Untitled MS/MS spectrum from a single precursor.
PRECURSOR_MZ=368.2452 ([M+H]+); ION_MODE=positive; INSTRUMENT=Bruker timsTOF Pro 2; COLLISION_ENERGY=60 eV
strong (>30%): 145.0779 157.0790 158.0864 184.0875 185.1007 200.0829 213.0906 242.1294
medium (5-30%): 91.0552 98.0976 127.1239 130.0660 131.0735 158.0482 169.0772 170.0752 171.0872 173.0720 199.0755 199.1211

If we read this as [M+H]+, the neutral should be 368.2452 - 1.0073 = 367.2379 Da.
23 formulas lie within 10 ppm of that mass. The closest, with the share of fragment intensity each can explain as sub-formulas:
C13H31ClFN9 +1.2 ppm, 44%
C18H30FN5O2 -1.2 ppm, 50%
C21H29N5O +1.9 ppm, 72%
C19H34N3O2P -2.6 ppm, 43%
C15H31F2N5O3 -4.3 ppm, 40%
Most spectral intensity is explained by C21H29N5O; it sits at +1.9 ppm with RDBE 10.
The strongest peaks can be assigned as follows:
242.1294 C14H16N3O+, loss of C7H14N2
213.0906 C12H11N3O+, loss of C9H19N2
200.0829 C11H10N3O+, loss of C10H20N2
184.0875 C11H10N3+, loss of C10H20N2O
158.0864 C10H10N2+, loss of C11H20N3O
Here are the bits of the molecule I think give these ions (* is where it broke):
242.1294 *C(=O)Nc1cnn(-c2cccc(C)c2)c1CCC
213.0906 *Cc1c(NC(*)=O)cnn1-c1cccc(C)c1
200.0829 *C(=O)Nc1cnn(-c2cccc(C)c2)c1*
184.0875 *Cc1c(N*)cnn1-c1cccc(C)c1
Match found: C21H29N5O / c1nn(-c2cccc(C)c2)c(CCC)c1NC(=O)N1CCN(C2CC2)CC1
